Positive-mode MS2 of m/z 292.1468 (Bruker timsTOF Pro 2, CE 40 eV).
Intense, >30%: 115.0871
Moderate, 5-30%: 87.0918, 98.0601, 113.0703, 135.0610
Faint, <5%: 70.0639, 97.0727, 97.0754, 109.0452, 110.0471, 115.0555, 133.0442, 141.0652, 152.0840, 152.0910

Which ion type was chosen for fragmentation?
[M+H]+
Computed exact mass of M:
291.1383
Ion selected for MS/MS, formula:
C15H19FN3O2+
Which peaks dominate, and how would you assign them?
135.0610 C9H8F+, 115.0871 C5H11N2O+, 113.0703 C5H9N2O+
Can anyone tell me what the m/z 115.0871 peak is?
C5H11N2O+
Lost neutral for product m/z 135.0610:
C6H11N3O2
Which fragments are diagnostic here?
109.0452 = fluorobenzyl
Which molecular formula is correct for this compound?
C15H18FN3O2
Sum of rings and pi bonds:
8
Q: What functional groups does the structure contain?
lactam, urea, benzene ring, aryl fluoride
Which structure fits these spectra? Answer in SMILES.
C1(=O)C(NC(=O)NC2CC2c2cccc(F)c2)CCN1C
